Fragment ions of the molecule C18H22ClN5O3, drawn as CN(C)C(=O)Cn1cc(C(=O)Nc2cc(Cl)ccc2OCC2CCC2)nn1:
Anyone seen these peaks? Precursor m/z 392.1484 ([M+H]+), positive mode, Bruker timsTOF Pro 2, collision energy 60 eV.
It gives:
86.0610|1.00 C4H8NO+
187.0508|0.93
154.0060|0.74 C7H5ClNO+
166.0059|0.60 C8H5ClNO+
82.0297|0.40
168.0217|0.26 C8H7ClNO+
138.0107|0.22 C7H5ClN+
223.0279|0.21
Collision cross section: 198.9
